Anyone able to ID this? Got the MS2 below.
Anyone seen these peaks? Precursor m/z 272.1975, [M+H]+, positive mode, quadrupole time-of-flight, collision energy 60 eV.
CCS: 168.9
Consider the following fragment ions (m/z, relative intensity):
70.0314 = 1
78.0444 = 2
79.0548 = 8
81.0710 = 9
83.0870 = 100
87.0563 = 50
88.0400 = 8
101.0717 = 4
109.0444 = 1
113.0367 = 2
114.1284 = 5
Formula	C13H25N3O3
Groups	urea, carbamate
Smiles	N(C)(CC1CCCC1)C(=O)NCCNC(=O)OCC
Name	ethyl N-(2-{[(cyclopentylmethyl)(methyl)carbamoyl]amino}ethyl)carbamate
